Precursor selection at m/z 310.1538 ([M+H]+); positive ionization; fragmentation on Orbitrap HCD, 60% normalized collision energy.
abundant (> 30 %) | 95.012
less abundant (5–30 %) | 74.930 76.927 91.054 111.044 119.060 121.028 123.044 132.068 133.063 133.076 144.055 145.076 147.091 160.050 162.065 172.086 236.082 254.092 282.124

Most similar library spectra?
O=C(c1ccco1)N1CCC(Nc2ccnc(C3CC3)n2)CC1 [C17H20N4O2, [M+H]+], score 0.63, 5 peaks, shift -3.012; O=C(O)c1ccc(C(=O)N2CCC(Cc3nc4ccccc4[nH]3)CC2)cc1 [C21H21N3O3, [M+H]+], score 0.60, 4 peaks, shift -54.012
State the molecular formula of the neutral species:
C18H19N3O2
Interpreted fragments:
282.124 C16H16N3O2+, 172.086 C10H10N3+, 144.055 C8H6N3+, 133.076 C8H9N2+, 121.028 C7H5O2+, 119.060 C7H7N2+, 111.044 C6H7O2+, 91.054 C7H7+
Anyone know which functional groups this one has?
phenol, benzene ring, imidazole
Annotated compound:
5-ethoxy-2-{[(1-ethyl-1H-benzimidazol-2-yl)imino]methyl}phenol
Enter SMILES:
CCOc1ccc(C=Nc2nc3ccccc3n2CC)c(O)c1
